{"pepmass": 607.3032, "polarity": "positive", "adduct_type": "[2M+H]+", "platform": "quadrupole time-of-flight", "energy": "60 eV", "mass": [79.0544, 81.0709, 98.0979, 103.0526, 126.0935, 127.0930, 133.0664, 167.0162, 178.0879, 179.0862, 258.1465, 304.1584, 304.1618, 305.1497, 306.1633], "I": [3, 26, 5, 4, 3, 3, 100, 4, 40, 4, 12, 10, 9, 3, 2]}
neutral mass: 303.1471
formula: C17H21NO4
fragments: 304.1584 C17H22NO4+, 178.0879 C10H12NO2+, 133.0664 C9H9O+, 98.0979 C6H12N+, 81.0709 C6H9+
smiles: O=C(Cc1ccc2c(c1)CCO2)NC1CCC(C(=O)O)CC1
